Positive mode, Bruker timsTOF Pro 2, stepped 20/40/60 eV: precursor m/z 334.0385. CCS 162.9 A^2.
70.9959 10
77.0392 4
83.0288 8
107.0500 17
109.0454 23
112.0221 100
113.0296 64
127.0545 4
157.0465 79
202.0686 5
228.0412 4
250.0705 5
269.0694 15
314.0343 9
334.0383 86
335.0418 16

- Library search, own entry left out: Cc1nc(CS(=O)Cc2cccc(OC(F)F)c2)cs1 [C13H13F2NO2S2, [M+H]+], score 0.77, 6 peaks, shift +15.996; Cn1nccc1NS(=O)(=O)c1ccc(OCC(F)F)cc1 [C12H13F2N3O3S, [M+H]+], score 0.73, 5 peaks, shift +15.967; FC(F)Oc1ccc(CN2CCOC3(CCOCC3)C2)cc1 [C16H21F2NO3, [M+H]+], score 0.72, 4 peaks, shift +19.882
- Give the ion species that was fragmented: [M+H]+
- Possible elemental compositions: C13H13F2NO3S2 (+2.2 ppm), C9H14Cl2FN3O5 (+5.3 ppm), C12H8F4N3O2P (+6.6 ppm), C13H5F6N3O (-7.4 ppm), C11H7N7O4S (+9.6 ppm); 91 CHNOPSFCl formulas within 10 ppm
- Write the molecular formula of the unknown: C13H13F2NO3S2
- Peak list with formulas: 314.0343 C13H13FNO3S2+, 157.0465 C8H7F2O+, 113.0296 C5H7NS+
- Functional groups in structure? sulfone, benzene ring, thiazole
- Identify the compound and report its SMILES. Cc1nc(CS(=O)(=O)Cc2cccc(OC(F)F)c2)cs1
